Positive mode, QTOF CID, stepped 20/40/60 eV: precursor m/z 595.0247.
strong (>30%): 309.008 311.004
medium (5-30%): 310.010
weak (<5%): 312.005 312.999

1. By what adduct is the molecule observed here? [2M+Na]+
2. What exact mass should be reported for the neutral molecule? 286.0179
3. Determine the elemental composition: C11H11ClN2O3S
